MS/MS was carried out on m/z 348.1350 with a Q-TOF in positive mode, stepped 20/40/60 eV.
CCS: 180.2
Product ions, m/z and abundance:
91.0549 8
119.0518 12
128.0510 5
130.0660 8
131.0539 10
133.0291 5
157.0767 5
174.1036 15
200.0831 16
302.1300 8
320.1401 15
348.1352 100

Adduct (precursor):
[M+H]+
Exact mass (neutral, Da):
347.1270
Fragment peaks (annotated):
320.1401 C19H18N3O2+, 200.0831 C11H10N3O+, 174.1036 C10H12N3+
What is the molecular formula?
C20H17N3O3
RDBE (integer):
14
Which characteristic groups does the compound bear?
lactone; amide; benzene ring; pyrazole
What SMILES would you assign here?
Cc1cnn(-c2ccccc2)c1NC(=O)C1Cc2ccccc2C(=O)O1
